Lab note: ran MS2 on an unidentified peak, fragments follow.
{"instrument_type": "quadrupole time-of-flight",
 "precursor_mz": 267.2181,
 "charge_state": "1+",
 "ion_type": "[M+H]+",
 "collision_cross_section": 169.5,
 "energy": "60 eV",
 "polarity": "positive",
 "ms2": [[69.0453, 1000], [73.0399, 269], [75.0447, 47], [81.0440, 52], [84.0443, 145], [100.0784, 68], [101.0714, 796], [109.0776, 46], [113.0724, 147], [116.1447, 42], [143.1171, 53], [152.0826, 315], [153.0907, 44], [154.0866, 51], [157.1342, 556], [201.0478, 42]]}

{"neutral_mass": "266.2107", "formula": "C14H26N4O", "rdbe": "4", "groups": "urea; imidazole", "smiles": "CC(C)CN(C(=O)NCCCn1ccnc1)C(C)C"}
